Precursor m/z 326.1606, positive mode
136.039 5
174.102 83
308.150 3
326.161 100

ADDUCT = [M+H]+
CANDIDATE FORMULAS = C12H20ClN9 (+0.9 ppm), C17H19N5O2 (-1.7 ppm), C12H19F4N5O (+2.3 ppm); 15 CHNOPSFCl formulas within 5 ppm
FORMULA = C17H19N5O2
FRAGMENTS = 308.150 C17H18N5O+, 174.102 C10H12N3+, 136.039 C7H6NO2+
SMILES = c1nc(OC)ccc1C(=O)NCCc1nc2cccnc2n1CC
INSTRUMENT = Orbitrap ID-X
COLLISION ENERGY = NCE 20
